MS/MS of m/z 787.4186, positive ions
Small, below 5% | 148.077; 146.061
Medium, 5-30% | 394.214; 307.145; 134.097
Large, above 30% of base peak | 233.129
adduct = [2M+H]+
formula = C23H27N3O3
fragments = 394.214 C23H28N3O3+; 233.129 C13H17N2O2+; 134.097 C9H12N+
name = 1-(2-methyl-2,3-dihydro-1H-indol-1-yl)-2-{[2-methyl-3-(morpholine-4-carbonyl)phenyl]amino}ethan-1-one
smiles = Cc1c(NCC(=O)N2c3ccccc3CC2C)cccc1C(=O)N1CCOCC1
instrument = Bruker timsTOF Pro 2
collision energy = 60 eV
ccs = 287.0
